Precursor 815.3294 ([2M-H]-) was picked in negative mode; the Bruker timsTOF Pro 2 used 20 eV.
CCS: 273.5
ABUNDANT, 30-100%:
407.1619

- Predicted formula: C23H24N2O5
- What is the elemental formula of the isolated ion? C46H47N4O10-
